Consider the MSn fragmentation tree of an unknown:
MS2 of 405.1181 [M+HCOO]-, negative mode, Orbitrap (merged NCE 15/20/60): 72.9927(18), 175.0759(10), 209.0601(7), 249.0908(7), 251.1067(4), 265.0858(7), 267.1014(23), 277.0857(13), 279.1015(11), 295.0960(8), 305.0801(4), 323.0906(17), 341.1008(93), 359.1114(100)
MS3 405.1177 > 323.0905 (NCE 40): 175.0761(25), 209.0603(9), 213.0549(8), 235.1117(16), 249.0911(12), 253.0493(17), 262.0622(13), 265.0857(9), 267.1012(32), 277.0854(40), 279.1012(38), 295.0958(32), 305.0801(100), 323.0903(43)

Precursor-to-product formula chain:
C20H21O9- -(CH6O4)-> C19H15O5-
{"formula": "C19H20O7", "smiles": "CC1CC(=O)C2C(O)(C1)CC(O)C13OC21C(=O)c1cccc(O)c1C3O"}
